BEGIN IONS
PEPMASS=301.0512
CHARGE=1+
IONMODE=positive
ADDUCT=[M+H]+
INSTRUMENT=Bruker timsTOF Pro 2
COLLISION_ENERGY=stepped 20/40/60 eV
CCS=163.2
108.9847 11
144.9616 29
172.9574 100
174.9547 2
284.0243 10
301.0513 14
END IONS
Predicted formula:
C13H14Cl2N2O2
Top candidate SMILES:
CC1CN(C(=O)c2ccc(Cl)cc2Cl)CC1C(N)=O
